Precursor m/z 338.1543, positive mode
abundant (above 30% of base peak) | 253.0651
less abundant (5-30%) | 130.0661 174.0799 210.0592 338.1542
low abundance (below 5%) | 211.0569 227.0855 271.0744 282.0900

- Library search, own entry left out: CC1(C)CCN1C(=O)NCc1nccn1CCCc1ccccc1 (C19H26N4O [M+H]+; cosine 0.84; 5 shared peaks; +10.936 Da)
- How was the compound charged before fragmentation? [M+H]+
- Candidate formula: C16H23N3O3S
- Peak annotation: 253.0651 C11H13N2O3S+; 210.0592 C10H12NO2S+; 130.0661 C9H8N+
- How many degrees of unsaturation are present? 7
- Candidate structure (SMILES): CC(C)=CCNC(=O)N1CCc2c(cccc2NS(C)(=O)=O)C1
- MS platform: Bruker timsTOF Pro 2
- Collision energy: 20 eV
- CCS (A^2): 183.1
